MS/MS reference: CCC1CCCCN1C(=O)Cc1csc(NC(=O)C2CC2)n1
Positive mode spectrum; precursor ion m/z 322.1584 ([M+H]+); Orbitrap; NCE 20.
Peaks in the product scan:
**> 30 %** 322.158 [C16H24N3O2S+]
**5–30 %** 114.127 [C7H16N+]	254.132 [C12H20N3OS+]
